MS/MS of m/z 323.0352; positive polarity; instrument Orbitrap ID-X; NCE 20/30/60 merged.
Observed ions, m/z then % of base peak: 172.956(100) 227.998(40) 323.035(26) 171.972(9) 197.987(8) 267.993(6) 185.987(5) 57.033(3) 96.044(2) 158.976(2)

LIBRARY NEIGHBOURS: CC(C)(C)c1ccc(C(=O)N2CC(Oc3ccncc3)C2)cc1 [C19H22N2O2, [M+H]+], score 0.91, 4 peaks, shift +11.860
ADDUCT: [M+H]+
CANDIDATE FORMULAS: C15H12Cl2N2O2 (+1.1 ppm), C12H11N4O3PS (-3.2 ppm), C13H8ClFN4O3 (+3.2 ppm); 50 CHNOPSFCl formulas within 5 ppm
FORMULA: C15H12Cl2N2O2
FRAGMENTS: 227.998 C10H8Cl2NO+; 172.956 C7H3Cl2O+; 171.972 C7H4Cl2N+
SMILES: O=C(c1ccc(Cl)cc1Cl)N1CC(Oc2ccncc2)C1
